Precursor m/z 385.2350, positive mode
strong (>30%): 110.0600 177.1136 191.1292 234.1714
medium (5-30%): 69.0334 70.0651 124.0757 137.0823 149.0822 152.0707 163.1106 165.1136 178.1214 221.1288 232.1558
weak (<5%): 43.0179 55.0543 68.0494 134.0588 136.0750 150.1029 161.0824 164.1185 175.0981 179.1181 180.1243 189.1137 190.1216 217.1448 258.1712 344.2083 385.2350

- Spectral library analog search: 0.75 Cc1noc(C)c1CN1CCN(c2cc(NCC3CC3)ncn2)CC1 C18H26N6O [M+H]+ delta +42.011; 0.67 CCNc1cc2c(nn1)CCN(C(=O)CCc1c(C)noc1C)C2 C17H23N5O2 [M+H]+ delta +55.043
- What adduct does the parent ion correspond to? [M+H]+
- Elemental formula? C20H28N6O2
- Loss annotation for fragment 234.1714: C8H9NO2
- Compound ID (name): 3-(3,5-DIMETHYL-1,2-OXAZOL-4-YL)-1-(4-{2-ETHYL-2H,3H-IMIDAZO[1,2-C]PYRIMIDIN-7-YL}PIPERAZIN-1-YL)PROPAN-1-ONE
- In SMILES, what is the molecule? N1(C(=O)CCc2c(C)noc2C)CCN(C2=CC3=NC(CC)CN3C=N2)CC1
- MS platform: Orbitrap ID-X
- CE: NCE 60%
